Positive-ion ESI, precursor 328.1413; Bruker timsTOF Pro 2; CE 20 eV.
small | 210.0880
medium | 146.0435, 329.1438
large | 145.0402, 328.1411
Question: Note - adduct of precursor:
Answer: [M+H]+
Question: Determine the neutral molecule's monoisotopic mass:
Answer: 327.1331
Question: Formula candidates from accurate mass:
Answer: C11H20F3N5OS (-0.1 ppm), C13H18FN5O4 (-0.8 ppm), C16H17N5O3 (+2.7 ppm), C13H21N5O3S (-7.6 ppm), C9H22FN7OS2 (+8.8 ppm); 41 CHNOPSFCl formulas within 10 ppm
Question: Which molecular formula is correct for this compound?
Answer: C16H17N5O3
Question: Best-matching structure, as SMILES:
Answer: c1(C(=O)N2CC(C)OC(c3nc(C)no3)C2)cc2cccnc2[nH]1
Question: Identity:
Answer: (2R,6R)-2-methyl-6-(3-methyl-1,2,4-oxadiazol-5-yl)-4-{1H-pyrrolo[2,3-b]pyridine-2-carbonyl}morpholine
